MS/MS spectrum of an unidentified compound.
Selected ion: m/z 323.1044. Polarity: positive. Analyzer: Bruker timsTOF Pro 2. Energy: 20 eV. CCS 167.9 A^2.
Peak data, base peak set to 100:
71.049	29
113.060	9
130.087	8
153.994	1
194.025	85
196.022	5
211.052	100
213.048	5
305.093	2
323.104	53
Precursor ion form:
[M+H]+
What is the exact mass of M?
322.0963
Which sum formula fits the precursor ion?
C13H18F3N2O2S+
Assign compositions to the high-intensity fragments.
211.052 C7H10F3N2S+, 194.025 C7H7F3NS+, 130.087 C6H12NO2+, 113.060 C6H9O2+, 71.049 C4H7O+
Ion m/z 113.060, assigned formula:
C6H9O2+
Neutral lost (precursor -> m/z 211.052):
C6H8O2
State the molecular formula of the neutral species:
C13H17F3N2O2S
Unsaturation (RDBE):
5
What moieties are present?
amide, thiazole, trifluoromethyl
Enter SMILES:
CCC(NC(=O)CC1CCCO1)c1nc(C(F)(F)F)cs1
